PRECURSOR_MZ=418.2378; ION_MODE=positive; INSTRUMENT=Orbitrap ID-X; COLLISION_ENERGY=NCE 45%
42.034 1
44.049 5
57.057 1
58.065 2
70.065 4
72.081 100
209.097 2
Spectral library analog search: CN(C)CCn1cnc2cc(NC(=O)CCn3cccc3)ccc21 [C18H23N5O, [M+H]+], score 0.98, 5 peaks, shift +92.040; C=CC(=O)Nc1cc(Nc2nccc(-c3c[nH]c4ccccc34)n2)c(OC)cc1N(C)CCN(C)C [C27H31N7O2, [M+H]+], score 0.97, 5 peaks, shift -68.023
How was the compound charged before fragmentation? [M+H]+
Which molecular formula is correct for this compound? C27H31NO3
Identify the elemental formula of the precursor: C27H32NO3+
In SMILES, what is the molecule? CN(C)CCOc1ccc(C(=C(CCCO)c2ccccc2)c2ccc(O)cc2)cc1
